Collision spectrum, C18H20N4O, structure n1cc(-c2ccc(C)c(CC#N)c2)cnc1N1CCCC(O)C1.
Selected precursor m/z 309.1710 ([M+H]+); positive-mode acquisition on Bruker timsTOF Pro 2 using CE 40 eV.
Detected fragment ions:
**tall, over 30%** 263.1299 291.1614
**medium, 5 to 30%** 208.0881 237.1141
**short, up to 5%** 181.0767 225.1147 236.1187 249.1152 262.1234 289.1458
CCS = 181.9
